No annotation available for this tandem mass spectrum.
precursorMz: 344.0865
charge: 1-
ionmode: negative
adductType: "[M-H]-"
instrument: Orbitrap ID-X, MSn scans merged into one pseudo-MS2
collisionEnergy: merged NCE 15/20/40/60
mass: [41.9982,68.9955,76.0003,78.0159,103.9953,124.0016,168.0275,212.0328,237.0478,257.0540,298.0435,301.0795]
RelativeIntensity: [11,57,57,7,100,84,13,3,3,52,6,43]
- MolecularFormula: C14H14F3N3O4
- Please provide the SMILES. c1cc(C)ccc1N1C(=O)NC(NC(=O)OCC)(C(F)(F)F)C1=O
